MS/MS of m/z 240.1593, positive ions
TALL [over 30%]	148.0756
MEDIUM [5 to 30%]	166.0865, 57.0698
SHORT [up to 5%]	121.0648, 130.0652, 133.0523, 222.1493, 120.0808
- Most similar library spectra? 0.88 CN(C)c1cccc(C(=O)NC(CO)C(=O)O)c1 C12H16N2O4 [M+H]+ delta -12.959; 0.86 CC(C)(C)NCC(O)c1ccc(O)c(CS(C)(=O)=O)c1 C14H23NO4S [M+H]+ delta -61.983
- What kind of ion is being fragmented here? [M+H]+
- Formula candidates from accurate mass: C13H21NO3 (-0.5 ppm), C8H22ClN5O (+3.1 ppm), C6H21N7OS (-3.4 ppm), C7H22N5O2P (+3.8 ppm); 5 CHNOPSFCl formulas within 5 ppm
- Which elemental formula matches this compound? C13H21NO3
- Identify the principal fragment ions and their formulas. 166.0865 C9H12NO2+; 148.0756 C9H10NO+; 57.0698 C4H9+
- What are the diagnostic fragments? 57.0698 = butyl cation
- So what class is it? Benzene and substituted derivatives / Benzyl alcohols
- 2D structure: CC(C)(C)NCC(O)c1ccc(O)c(CO)c1
- Title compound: Salbutamol
- Which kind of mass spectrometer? Orbitrap ID-X
- CE: 30% (normalized)
